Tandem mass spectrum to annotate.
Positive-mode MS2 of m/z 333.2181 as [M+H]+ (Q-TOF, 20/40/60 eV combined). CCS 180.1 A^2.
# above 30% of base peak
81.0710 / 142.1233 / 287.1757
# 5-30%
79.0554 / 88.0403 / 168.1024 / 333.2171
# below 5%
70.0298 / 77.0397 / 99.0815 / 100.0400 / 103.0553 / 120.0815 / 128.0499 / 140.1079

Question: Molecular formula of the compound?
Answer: C19H28N2O3
Question: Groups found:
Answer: urea; benzene ring
Question: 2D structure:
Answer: CCOC(CNC(=O)N1CCOCC2(CCC2)C1)c1ccccc1
